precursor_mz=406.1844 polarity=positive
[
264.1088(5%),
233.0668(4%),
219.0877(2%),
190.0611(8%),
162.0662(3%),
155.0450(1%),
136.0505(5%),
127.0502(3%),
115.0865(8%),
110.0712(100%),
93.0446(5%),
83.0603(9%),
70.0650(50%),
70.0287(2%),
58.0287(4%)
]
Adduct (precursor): [M+H]+
Formula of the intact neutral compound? C17H23N7O5
Structure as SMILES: CN1C(=O)CC(C(=O)NC(Cc2cnc[nH]2)C(=O)N2CCCC2C(N)=O)NC1=O
Putative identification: Taltirelin
Which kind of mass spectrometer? Orbitrap ID-X
CE: NCE 60%
